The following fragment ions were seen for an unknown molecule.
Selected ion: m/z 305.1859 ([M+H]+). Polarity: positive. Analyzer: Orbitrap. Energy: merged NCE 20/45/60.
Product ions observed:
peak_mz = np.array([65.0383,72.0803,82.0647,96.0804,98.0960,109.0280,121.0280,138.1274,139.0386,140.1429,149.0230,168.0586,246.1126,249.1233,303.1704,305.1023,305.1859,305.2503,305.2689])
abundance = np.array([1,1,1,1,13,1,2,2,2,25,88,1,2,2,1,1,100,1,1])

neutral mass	304.1787
fragments	149.0230 C8H5O3+; 140.1429 C9H18N+; 98.0960 C6H12N+
formula	C17H24N2O3
rdbe	7
smiles	CC(C)N1CCC(CNC(=O)c2ccc3c(c2)OCO3)CC1
